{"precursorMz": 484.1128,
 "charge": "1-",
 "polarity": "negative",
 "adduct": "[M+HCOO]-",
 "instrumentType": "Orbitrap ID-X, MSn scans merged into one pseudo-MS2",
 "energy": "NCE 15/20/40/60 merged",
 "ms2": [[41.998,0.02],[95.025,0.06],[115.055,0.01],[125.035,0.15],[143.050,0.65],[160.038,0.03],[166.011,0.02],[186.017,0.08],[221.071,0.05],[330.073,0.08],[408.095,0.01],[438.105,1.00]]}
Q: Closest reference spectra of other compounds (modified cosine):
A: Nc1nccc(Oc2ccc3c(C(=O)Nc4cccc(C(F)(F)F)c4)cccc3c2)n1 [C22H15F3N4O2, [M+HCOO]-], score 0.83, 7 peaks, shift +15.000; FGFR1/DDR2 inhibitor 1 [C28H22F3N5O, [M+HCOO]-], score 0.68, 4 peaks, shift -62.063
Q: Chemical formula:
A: C23H16F3N3O3
Q: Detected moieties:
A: amide, alcohol, benzene ring, pyrimidine, trifluoromethyl
Q: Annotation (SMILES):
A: O=C(Nc1cccc(C(F)(F)F)c1)c1cccc2cc(Oc3cc(CO)ncn3)ccc12
